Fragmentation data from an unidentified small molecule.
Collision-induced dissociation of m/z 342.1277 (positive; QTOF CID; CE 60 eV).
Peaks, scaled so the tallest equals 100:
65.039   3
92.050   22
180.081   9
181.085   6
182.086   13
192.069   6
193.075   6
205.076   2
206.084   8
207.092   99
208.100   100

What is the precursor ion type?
[M+H]+
Molecule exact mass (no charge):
341.1198
Any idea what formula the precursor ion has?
C18H20N3O2S+
For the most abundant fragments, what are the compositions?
208.100 C14H12N2+; 207.092 C14H11N2+; 206.084 C14H10N2+; 193.075 C13H9N2+; 192.069 C13H8N2+
m/z 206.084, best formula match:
C14H10N2+
Mass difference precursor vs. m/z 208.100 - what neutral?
C4H8NO2S
Formula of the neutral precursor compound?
C18H19N3O2S
Note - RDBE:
11
Q: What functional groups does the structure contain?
sulfonamide; benzene ring; pyridine; pyrrolidine; imidazole
Identified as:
1-(3-{6-methylimidazo[1,2-a]pyridin-2-yl}benzenesulfonyl)pyrrolidine
Resolved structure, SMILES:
Cc1ccc2nc(-c3cccc(S(=O)(=O)N4CCCC4)c3)cn2c1
